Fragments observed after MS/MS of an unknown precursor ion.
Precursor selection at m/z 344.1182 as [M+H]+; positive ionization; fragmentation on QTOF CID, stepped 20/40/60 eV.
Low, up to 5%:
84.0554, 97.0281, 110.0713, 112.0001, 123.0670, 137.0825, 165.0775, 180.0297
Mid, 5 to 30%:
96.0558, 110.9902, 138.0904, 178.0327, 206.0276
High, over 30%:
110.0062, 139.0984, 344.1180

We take [M+H]+, so the intact neutral weighs 344.1182 - 1.0073 = 343.1109 Da.
Elemental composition C16H17N5O2S (+1.8 ppm, RDBE 11), picked from 71 formulas within 10 ppm.
Peak-by-peak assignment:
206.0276 C10H8NO2S+, loss of C6H10N4
178.0327 C9H8NOS+, loss of C7H10N4O
165.0775 C7H9N4O+, loss of C9H9NOS
139.0984 C6H11N4+, loss of C10H7NO2S
137.0825 C6H9N4+, loss of C10H9NO2S
96.0558 C4H6N3+, loss of C12H12N2O2S
Parts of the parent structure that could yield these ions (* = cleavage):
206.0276 *C(=O)Cc1nc(-c2ccsc2)oc1C
178.0327 *Cc1nc(-c2ccsc2)oc1C
165.0775 *C(=O)N1CCn2c(C)nnc2C1
139.0984 *N1CCn2c(C)nnc2C1
The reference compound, Cc1oc(-c2ccsc2)nc1CC(=O)N1CCn2c(C)nnc2C1, has the formula C16H17N5O2S.
